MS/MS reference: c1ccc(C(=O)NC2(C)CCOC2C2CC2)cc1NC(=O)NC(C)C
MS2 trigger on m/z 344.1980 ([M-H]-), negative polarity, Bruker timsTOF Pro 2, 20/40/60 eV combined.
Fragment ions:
mz,intensity,formula
344.199,15,C19H26N3O3-
259.146,100,C15H19N2O2-
135.057,6,C7H7N2O-
92.051,7,C6H6N-
